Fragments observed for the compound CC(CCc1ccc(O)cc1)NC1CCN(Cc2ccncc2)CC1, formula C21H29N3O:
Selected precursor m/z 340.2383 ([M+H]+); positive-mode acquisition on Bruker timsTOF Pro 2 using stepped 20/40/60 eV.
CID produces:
92.0498,260
106.0655,42
107.0493,42
107.0607,20
119.0609,32
121.0762,70
175.1238,999
340.2385,458
Ion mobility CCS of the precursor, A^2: 177.8
